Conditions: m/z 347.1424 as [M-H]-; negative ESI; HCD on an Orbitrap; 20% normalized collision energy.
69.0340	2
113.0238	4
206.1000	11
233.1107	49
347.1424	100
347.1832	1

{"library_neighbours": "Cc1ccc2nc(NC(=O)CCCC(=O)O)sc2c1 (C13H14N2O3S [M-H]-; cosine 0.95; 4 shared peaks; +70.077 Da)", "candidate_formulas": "C12H25N6O2PS (-0.2 ppm), C16H26FO5P (-1.5 ppm), C18H24N2O3S (-3.1 ppm), C14H20N8OS (+4.6 ppm), C13H27F2O6P (-4.8 ppm); 35 CHNOPSFCl formulas within 5 ppm", "formula": "C18H24N2O3S", "fragments": "233.1107 C13H17N2S-, 206.1000 C12H16NS-, 113.0238 C5H5O3-", "groups": "carboxylic acid; amide; nitrile; thiophene", "smiles": "CC(C)(C)C1CCc2c(sc(NC(=O)CCCC(=O)O)c2C#N)C1", "name": "5-[(6-tert-butyl-3-cyano-4,5,6,7-tetrahydro-1-benzothiophen-2-yl)amino]-5-oxopentanoic acid"}
